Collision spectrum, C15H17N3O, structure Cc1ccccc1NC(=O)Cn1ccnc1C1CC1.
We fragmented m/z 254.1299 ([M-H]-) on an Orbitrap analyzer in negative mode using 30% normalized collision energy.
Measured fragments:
moz=105.045 | ab=3; moz=106.066 | ab=21; moz=107.061 | ab=50; moz=119.061 | ab=4; moz=121.077 | ab=3; moz=132.045 | ab=18; moz=147.056 | ab=86; moz=254.130 | ab=100
